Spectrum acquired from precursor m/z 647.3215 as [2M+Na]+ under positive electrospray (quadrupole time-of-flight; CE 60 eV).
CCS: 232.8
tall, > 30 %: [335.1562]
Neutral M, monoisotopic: 312.1649
Formula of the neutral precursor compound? C16H22F2N2O2
